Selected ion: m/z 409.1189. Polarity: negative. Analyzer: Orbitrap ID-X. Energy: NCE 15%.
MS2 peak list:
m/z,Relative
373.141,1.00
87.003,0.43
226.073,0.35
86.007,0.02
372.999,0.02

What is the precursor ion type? [M+Cl]-. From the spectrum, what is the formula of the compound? C20H18N6O2. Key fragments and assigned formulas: 373.141 C20H17N6O2-; 226.073 C11H8N5O-. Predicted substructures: amide, benzene ring, pyrazole, pyrimidine. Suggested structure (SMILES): NC(=O)CC(Nc1nc2c(cnn2-c2ccccc2)c(=O)[nH]1)c1ccccc1.
